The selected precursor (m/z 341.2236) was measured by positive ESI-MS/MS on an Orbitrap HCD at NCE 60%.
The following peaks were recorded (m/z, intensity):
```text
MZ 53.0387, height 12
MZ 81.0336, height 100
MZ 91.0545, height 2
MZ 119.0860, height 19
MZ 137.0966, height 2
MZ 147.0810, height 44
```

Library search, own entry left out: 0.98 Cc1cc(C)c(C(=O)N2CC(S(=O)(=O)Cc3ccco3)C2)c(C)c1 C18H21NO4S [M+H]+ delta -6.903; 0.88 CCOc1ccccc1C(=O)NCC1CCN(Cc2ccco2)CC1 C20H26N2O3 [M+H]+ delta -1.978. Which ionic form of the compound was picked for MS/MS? [M+H]+. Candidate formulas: C16H31F3N2S (+0.9 ppm), C21H28N2O2 (+3.7 ppm), C13H33ClN6S (-3.7 ppm); 14 CHNOPSFCl formulas within 5 ppm. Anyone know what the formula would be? C21H28N2O2. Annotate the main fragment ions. 147.0810 C10H11O+; 119.0860 C9H11+; 81.0336 C5H5O+. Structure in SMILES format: Cc1cc(C)c(C(=O)NCC2CCN(Cc3ccco3)CC2)c(C)c1.
